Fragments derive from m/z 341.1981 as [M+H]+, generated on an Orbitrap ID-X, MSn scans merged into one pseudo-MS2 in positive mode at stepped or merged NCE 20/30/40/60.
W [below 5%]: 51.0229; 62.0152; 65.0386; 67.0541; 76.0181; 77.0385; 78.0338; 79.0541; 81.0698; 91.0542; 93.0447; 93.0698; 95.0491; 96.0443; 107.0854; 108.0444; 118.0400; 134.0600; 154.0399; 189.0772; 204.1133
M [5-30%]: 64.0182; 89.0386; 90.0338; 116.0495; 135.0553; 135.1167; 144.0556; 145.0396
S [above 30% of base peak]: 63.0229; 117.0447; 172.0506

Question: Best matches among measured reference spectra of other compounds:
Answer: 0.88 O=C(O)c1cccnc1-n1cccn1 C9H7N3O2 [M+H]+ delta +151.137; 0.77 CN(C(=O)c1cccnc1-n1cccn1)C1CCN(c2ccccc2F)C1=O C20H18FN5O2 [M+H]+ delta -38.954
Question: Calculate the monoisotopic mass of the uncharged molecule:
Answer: 340.1899
Question: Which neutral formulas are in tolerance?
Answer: C16H33FO2S2 (+0.7 ppm), C19H24N4O2 (+2.6 ppm), C9H25FN10OS (-2.7 ppm), C16H28ClF3N2 (+4.4 ppm); 19 CHNOPSFCl formulas within 5 ppm
Question: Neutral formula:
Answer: C19H24N4O2
Question: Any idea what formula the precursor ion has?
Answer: C19H25N4O2+
Question: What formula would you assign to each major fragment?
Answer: 172.0506 C9H6N3O+, 117.0447 C7H5N2+, 63.0229 C5H3+
Question: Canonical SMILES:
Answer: O=C(NC1CCOC2(CCCCC2)C1)c1cccnc1-n1cccn1
